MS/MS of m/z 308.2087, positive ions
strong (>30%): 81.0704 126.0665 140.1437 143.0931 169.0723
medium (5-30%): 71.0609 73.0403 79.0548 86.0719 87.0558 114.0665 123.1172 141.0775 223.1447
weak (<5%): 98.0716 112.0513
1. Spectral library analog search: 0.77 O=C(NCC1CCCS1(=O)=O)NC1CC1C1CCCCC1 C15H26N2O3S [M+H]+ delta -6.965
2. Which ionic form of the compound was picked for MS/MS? [M+H]+
3. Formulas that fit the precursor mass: C15H25N5O2 (+1.9 ppm), C10H26ClN9 (+4.7 ppm), C12H29N5O2S (-9.0 ppm); 10 CHNOPSFCl formulas within 10 ppm
4. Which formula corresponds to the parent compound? C15H25N5O2
5. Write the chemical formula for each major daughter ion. 169.0723 C6H9N4O2+; 143.0931 C5H11N4O+; 140.1437 C9H18N+; 126.0665 C5H8N3O+; 81.0704 C6H9+
6. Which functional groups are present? urea
7. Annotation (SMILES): CN(C)c1noc(CNC(=O)NC2CC2C2CCCCC2)n1
8. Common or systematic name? 3-[(1R,2S)-2-cyclohexylcyclopropyl]-1-{[3-(dimethylamino)-1,2,4-oxadiazol-5-yl]methyl}urea
9. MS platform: Bruker timsTOF Pro 2
10. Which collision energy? stepped 20/40/60 eV
11. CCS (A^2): 263.3
